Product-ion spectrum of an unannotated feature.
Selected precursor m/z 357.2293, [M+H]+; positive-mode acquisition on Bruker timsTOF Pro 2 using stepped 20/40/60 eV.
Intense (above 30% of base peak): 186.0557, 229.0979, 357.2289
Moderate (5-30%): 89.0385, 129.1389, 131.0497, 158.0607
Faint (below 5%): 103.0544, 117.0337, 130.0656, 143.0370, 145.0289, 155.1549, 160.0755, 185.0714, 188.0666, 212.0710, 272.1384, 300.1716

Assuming [M+H]+, subtracting the adduct gives 357.2293 - 1.0073 = 356.2220 Da for the neutral.
Neutral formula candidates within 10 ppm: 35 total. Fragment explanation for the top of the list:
C12H30ClFN8O +1.4 ppm, 84%
C11H30FN8O2P +1.9 ppm, 90%
C20H28N4O2 +2.2 ppm, 97%
Given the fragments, C20H28N4O2 is the most plausible formula (+2.2 ppm; RDBE 9).
Going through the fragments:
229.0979 C13H13N2O2+, loss of C7H16N2
186.0557 C11H8NO2+, loss of C9H21N3
185.0714 C11H9N2O+, loss of C9H20N2O
158.0607 C10H8NO+, loss of C10H21N3O
129.1389 C7H17N2+, loss of C13H12N2O2
Bond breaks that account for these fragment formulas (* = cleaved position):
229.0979 *CCNC(=O)c1cn(C)c(=O)c2ccccc12
186.0557 *C(=O)c1cn(C)c(=O)c2ccccc12
158.0607 *c1cn(C)c(=O)c2ccccc12
129.1389 *N1CCN(C)C(C)(C)C1
Formula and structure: C20H28N4O2; CN1CCN(CCNC(=O)c2cn(C)c(=O)c3ccccc23)CC1(C)C
